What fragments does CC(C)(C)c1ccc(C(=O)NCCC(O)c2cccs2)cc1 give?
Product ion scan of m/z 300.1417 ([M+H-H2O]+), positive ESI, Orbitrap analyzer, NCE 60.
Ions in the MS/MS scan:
≤ 5 %: 146.072 [C10H10O+]
5–30 %: 44.979, 79.054 [C6H7+]
> 30 %: 123.026 [C7H7S+], 161.096 [C11H13O+]
